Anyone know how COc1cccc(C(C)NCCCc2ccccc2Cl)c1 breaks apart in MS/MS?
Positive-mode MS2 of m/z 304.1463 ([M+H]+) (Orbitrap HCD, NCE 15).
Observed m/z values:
MZ = 135.0807 170.0735 304.1472
I = 100 78 13
assignment = [C9H11O+] [C9H13ClN+] [C18H23ClNO+]
